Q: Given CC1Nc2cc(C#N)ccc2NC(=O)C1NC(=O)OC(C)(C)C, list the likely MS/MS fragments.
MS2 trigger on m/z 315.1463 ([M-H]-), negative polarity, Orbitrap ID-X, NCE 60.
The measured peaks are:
• 157.0270  100 = C8H3N3O-
• 142.0400  99 = C8H4N3-
• 41.9980  93 = CNO-
• 156.0557  42 = C9H6N3-
• 155.0478  33 = C9H5N3-
• 183.0425  23 = C10H5N3O-
• 198.0658  18 = C11H8N3O-
• 158.0348  15 = C8H4N3O-
• 158.0712  11 = C9H8N3-
• 81.9927  11 = C3NO2-
• 170.0712  8 = C10H8N3-
• 98.9954  5 = C3HNO3-
